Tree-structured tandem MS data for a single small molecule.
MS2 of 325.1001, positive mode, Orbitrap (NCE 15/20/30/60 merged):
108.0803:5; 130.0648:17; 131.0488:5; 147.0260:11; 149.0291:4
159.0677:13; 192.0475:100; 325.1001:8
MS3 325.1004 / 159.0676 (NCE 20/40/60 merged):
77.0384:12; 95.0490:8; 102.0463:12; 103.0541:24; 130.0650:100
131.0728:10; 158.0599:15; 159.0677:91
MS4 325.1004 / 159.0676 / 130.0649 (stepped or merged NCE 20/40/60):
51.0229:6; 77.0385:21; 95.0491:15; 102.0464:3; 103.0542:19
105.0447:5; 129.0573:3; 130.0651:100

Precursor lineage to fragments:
C18H17N2O2S+, minus C8H8NOS gives C10H9NO+, minus CHO gives C9H8N+
Selected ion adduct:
[M+H-H2O]+
Which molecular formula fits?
C18H18N2O3S
Connectivity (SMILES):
Cc1ccccc1NC(=O)NCC(O)c1ccc(-c2ccco2)s1
